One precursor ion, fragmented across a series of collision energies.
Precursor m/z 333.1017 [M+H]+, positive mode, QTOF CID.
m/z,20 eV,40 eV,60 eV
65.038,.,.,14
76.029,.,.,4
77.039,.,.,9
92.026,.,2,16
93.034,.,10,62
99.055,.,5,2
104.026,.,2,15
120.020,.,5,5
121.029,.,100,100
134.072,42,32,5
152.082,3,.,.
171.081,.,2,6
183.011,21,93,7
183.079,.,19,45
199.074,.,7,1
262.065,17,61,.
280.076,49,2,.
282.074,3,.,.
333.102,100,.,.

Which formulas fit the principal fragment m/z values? 280.076 C12H14N3O3S+, 262.065 C12H12N3O2S+, 183.011 C8H7O3S+, 134.072 C7H8N3+, 104.026 C5H2N3+, 92.026 C4H2N3+. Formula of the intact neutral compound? C15H16N4O3S. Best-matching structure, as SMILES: Cc1cc(NC(=O)c2ccc(S(C)(=O)=O)cc2)n(CCC#N)n1. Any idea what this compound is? N-[1-(2-cyanoethyl)-3-methyl-1H-pyrazol-5-yl]-4-methanesulfonylbenzamide.
